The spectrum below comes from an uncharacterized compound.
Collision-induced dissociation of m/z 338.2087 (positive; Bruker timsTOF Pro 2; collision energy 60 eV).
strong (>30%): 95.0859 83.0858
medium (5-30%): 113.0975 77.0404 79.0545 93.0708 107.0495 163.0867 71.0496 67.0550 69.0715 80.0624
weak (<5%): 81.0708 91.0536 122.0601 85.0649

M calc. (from [M+H]+): 338.2087 - 1.0073 = 337.2014 Da
Mass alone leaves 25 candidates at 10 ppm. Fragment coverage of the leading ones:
C18H23N7 -0.2 ppm, 92%
C15H24FN7O -3.6 ppm, 100%
C17H27N3O4 +3.8 ppm, 100%
C22H27NO2 -8.2 ppm, 97%
C16H30F2NO2P +9.5 ppm, 93%
Fragment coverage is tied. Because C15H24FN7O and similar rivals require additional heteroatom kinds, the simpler C17H27N3O4 is chosen (+3.8 ppm; RDBE 6).
Main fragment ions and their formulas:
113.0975 C7H13O+, loss of C10H15N3O3
107.0495 C7H7O+, loss of C10H21N3O3
95.0859 C7H11+, loss of C10H17N3O4
93.0708 C7H9+, loss of C10H19N3O4
83.0858 C6H11+, loss of C11H17N3O4
79.0545 C6H7+, loss of C11H21N3O4
77.0404 C6H5+, loss of C11H23N3O4
The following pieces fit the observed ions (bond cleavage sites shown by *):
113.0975 *C1(CC)CCOCC1
Formula C17H27N3O4 - structure C1(c2nc(C)no2)CC(O)C(CNC(=O)C2(CC)CCOCC2)C1.
